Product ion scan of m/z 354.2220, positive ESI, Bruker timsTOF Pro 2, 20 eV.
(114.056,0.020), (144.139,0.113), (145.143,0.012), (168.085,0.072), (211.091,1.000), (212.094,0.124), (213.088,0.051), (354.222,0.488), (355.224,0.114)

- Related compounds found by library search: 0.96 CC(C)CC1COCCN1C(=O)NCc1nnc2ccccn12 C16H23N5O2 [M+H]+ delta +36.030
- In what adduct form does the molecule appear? [M+H]+
- Give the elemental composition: C18H31N3O2S
- Major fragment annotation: 211.091 C10H15N2OS+; 168.085 C9H14NS+; 144.139 C8H18NO+
- Best-matching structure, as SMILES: CC(C)CC1COCCN1C(=O)NCCc1nc(C(C)(C)C)cs1
